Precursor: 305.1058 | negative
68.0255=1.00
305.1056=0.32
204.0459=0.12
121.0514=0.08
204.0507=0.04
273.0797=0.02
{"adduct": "[M-H]-", "candidate_formulas": "C14H15FN4O3 (+0.8 ppm), C9H16ClFN8O (+3.6 ppm), C17H14N4O2 (+4.6 ppm), C13H20ClFN2O3 (-5.1 ppm); 46 CHNOPSFCl formulas within 10 ppm", "formula": "C14H15FN4O3", "fragments": "121.0514 C5H5N4-; 68.0255 C2H2N3-", "smiles": "COC(=O)C(NC(=O)C(C)n1cncn1)c1ccccc1F", "name": "methyl 2-(2-fluorophenyl)-2-[2-(1H-1,2,4-triazol-1-yl)propanamido]acetate", "instrument": "Bruker timsTOF Pro 2", "collision_energy": "20 eV", "ccs": "169.2"}
